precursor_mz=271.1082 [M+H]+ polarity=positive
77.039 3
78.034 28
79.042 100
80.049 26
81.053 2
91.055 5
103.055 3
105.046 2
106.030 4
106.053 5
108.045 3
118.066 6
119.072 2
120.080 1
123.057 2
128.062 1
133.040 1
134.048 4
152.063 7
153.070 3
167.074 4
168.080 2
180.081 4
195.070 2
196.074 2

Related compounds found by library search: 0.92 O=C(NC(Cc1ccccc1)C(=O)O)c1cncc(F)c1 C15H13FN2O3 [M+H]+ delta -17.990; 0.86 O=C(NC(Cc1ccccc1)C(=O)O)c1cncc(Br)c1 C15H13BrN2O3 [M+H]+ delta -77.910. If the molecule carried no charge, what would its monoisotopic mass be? 270.1004. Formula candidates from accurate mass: C15H14N2O3 (+1.8 ppm), C10H23ClN2S2 (+6.7 ppm), C8H19FN4OS2 (+9.2 ppm); 29 CHNOPSFCl formulas within 10 ppm. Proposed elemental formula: C15H14N2O3. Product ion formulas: 80.049 C5H6N+; 79.042 C5H5N+; 78.034 C5H4N+. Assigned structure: O=C(NC(Cc1ccccc1)C(=O)O)c1cccnc1. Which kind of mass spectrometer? Bruker timsTOF Pro 2. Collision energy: 60 eV. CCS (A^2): 166.7.
